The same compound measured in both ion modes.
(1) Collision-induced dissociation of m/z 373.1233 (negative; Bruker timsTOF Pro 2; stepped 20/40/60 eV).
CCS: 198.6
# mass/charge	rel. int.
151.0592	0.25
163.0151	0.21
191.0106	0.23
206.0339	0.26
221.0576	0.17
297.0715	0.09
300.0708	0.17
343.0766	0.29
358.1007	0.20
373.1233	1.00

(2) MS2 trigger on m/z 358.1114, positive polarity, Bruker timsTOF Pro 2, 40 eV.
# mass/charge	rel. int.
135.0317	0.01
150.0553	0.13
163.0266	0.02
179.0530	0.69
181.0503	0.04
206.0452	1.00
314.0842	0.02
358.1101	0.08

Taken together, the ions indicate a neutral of 374.1306 from 373.1233 as [M-H]-, 374.1307 from 358.1114 as [M+H-NH3]+.
- Which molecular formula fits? C19H22N2O4S
- What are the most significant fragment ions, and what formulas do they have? from the [M-H]- precursor, 358.1007 C18H18N2O4S-; 343.0766 C17H15N2O4S-; 300.0708 C16H14NO3S-; 206.0339 C9H6N2O4-; 151.0592 C9H11S-
- What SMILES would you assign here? c1(NC(=O)c2cc3c(s2)CCCCC3)cc(OC)c(OC)cc1C(N)=O
- Structure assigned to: N-(2-carbamoyl-4,5-dimethoxyphenyl)-4H,5H,6H,7H,8H-cyclohepta[b]thiophene-2-carboxamide
